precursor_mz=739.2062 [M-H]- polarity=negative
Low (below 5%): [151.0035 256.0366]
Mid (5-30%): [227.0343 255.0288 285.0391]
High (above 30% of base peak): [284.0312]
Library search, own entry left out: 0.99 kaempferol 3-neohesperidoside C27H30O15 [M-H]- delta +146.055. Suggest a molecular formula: C33H40O19. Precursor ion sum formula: C33H39O19-. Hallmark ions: 151.0035 = flavonoid A-ring RDA ion (1,3A-). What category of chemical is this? Phenylpropanoids and polyketides > Flavonoids > Flavonoid glycosides. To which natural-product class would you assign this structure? Shikimates and Phenylpropanoids; Flavonoids. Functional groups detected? phenol, alcohol, glycoside, benzene ring. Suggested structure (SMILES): CC1OC(OCC2OC(Oc3c(-c4ccc(O)cc4)oc4cc(O)cc(O)c4c3=O)C(OC3OC(C)C(O)C(O)C3O)C(O)C2O)C(O)C(O)C1O. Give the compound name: Clitorin. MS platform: Orbitrap ID-X. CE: NCE 45.
